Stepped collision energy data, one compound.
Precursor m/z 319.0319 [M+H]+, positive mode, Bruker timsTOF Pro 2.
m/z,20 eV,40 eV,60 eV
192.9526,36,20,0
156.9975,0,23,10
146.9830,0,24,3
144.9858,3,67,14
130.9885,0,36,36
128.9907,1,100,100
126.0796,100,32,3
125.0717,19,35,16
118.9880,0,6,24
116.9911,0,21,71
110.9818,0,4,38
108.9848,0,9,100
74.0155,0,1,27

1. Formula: C12H12ClFN2O3S
2. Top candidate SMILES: Cc1noc(C)c1N(C)S(=O)(=O)c1c(F)cccc1Cl
